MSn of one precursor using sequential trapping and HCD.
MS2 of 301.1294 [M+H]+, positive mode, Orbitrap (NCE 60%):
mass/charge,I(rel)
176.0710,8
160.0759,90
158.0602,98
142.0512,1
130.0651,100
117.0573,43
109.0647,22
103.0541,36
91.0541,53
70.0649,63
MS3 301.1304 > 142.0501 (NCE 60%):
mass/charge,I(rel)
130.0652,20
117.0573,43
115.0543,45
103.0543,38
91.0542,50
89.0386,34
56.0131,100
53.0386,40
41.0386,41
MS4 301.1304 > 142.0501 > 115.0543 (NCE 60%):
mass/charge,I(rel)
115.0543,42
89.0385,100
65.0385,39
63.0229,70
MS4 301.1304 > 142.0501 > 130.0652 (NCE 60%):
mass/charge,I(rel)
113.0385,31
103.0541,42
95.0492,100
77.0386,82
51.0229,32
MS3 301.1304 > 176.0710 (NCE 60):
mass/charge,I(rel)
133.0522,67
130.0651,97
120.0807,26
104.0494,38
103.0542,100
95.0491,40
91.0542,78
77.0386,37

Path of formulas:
C15H17N4O3+ -(C9H9N3)-> C6H8NO3+
FORMULA: C15H16N4O3
SMILES: Cc1cccc(-n2cc(C(=O)N3CCC(C(=O)O)C3)nn2)c1
